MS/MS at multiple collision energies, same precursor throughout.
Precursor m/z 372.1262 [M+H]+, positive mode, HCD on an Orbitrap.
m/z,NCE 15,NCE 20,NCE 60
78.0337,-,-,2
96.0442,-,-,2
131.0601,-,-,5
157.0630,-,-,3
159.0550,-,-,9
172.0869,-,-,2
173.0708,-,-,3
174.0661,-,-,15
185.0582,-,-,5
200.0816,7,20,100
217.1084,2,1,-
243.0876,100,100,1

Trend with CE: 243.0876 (C12H11N4O2+) dominant early, 200.0816 (C11H10N3O+) dominant late.
1. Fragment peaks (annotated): 243.0876 C12H11N4O2+, 200.0816 C11H10N3O+, 174.0661 C9H8N3O+
2. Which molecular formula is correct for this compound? C18H15F2N5O2
3. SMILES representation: O=C(NCCn1nc(-c2cccnc2)ccc1=O)Nc1ccc(F)cc1F
